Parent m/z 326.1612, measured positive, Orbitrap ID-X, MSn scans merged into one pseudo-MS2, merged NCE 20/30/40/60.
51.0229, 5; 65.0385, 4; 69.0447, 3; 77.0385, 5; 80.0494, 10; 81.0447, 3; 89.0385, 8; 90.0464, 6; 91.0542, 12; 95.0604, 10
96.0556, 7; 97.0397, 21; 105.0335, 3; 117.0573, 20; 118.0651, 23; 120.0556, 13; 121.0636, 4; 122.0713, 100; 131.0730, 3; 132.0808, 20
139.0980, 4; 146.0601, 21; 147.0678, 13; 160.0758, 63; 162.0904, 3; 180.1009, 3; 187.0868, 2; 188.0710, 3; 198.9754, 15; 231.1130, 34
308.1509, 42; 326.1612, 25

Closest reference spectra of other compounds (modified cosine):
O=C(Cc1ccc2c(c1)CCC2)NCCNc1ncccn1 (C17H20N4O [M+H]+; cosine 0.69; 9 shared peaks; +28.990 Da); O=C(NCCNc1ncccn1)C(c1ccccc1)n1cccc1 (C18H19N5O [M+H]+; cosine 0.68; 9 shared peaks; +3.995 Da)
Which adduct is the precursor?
[M+H]+
exact_mass_neutral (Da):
325.1539
Composition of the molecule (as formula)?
C17H19N5O2
Formula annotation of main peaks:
308.1509 C17H18N5O+, 231.1130 C13H15N2O2+, 160.0758 C10H10NO+, 146.0601 C9H8NO+, 132.0808 C9H10N+, 122.0713 C6H8N3+, 118.0651 C8H8N+, 97.0397 C4H5N2O+
How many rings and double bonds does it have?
11
Structure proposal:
Cn1ccc2c(OCC(=O)NCCNc3ncccn3)cccc21
